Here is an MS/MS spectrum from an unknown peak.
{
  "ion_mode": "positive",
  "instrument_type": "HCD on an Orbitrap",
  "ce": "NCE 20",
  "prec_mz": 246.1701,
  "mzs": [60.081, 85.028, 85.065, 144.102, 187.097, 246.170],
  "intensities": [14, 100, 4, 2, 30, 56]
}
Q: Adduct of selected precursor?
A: [M]+
Q: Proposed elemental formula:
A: C12H24NO4+
Q: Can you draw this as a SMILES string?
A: CC(C)CC(=O)OC(CC(=O)O)C[N+](C)(C)C
Q: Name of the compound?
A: isovaleryl-l-carnitine
